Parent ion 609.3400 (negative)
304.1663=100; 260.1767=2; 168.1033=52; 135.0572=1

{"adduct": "[2M-H]-", "neutral_mass": "305.1739", "formula": "C16H23N3O3", "smiles": "Cn1nccc1CCC(=O)N1C(C(=O)O)CC2CCCCC21", "instrument": "Bruker timsTOF Pro 2", "collision_energy": "stepped 20/40/60 eV", "ccs": "246.2"}
